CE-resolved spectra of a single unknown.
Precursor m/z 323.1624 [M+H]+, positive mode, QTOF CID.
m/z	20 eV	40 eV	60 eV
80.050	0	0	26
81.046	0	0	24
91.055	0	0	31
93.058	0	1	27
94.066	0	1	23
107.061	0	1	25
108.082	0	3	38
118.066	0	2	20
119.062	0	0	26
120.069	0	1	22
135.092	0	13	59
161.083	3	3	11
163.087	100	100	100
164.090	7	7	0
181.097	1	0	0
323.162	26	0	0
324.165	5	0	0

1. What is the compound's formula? C17H18N6O
2. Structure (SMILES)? O=C(Nc1cccc(-c2nnc[nH]2)c1)c1n[nH]c2c1CCCCC2
